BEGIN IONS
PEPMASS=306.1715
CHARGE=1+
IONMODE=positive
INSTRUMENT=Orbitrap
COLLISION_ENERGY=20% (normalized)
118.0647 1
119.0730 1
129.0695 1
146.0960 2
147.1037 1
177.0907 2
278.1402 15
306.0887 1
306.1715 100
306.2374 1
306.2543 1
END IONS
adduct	[M+H]+
formula	C18H19N5
smiles	c1cc(NCc2ccc(C3CCC3)nc2)cc(-c2ncn[nH]2)c1
